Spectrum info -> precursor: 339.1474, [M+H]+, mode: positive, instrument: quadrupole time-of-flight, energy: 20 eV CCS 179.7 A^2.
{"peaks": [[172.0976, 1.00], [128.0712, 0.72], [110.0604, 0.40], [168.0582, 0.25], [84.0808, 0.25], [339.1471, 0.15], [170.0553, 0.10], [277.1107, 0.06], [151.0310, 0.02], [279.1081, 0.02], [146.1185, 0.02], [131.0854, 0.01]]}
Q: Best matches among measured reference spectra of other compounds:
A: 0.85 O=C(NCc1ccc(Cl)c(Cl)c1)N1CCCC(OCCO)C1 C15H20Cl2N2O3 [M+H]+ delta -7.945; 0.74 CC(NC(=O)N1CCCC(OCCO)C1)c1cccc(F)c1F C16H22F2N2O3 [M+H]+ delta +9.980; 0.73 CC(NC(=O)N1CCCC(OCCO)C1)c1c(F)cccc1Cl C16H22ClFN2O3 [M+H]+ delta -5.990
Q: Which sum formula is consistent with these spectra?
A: C17H23ClN2O3
Q: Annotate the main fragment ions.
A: 172.0976 C8H14NO3+, 168.0582 C9H11ClN+, 128.0712 C6H10NO2+, 110.0604 C6H8NO+, 84.0808 C5H10N+
Q: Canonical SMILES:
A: O=C(NC1CC1c1cccc(Cl)c1)N1CCCC(OCCO)C1
